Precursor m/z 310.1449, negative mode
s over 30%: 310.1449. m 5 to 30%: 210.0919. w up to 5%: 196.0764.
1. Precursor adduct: [M-H]-
2. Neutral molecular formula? C19H21NO3
3. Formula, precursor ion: C19H20NO3-
4. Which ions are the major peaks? 210.0919 C14H12NO-
5. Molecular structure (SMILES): O=C(NCC1(O)CCOCC1)c1ccc(-c2ccccc2)cc1
6. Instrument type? Orbitrap ID-X
7. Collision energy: 20% (normalized)
